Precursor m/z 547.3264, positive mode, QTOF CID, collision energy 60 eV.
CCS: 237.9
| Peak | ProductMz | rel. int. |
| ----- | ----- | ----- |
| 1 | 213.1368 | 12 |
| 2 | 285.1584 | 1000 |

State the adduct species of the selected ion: [2M+Na]+. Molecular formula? C15H22N2O2. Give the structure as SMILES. C(OC)C(=O)N1Cc2ccccc2N(C)CC1CC.
